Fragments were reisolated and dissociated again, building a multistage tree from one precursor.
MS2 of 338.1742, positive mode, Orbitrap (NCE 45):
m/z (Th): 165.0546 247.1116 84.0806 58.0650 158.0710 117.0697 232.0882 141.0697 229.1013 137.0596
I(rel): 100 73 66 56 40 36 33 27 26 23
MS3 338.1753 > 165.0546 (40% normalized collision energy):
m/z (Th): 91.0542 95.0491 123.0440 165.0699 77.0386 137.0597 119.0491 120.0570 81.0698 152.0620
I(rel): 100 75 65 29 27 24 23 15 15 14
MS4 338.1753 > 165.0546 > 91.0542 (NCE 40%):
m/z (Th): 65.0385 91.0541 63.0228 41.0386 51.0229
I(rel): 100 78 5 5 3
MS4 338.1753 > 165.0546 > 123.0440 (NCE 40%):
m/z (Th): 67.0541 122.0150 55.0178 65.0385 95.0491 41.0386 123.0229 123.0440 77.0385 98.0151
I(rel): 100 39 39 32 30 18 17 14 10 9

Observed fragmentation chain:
C21H24NO3+ -(C12H15N)-> C9H9O3+ -(C2H2O3)-> C7H7+
C21H24NO3+ -(C12H15N)-> C9H9O3+ -(C2H2O)-> C7H7O2+
{"adduct": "[M+H]+", "formula": "C21H23NO3", "class": "Dibenzoxepines", "smiles": "CN(C)CCC=C1c2ccccc2COc2ccc(CC(=O)O)cc21", "name": "Olopatadine"}
